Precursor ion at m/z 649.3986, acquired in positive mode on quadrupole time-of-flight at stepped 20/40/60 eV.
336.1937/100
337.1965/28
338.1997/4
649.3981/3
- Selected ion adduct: [2M+Na]+
- Molecular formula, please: C20H27NO2
- Fragment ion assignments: 336.1937 C20H27NNaO2+
